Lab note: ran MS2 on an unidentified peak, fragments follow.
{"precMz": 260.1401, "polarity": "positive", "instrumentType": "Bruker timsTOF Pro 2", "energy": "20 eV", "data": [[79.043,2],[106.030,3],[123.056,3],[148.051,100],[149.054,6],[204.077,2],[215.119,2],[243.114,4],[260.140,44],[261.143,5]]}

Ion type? [M+H]+
Major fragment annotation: 243.114 C14H15N2O2+; 148.051 C7H6N3O+; 123.056 C6H7N2O+
Composition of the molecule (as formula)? C14H17N3O2
Functional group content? pyridine
Which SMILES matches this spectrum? CC1(C)CC(c2noc(-c3cccnc3)n2)CCO1
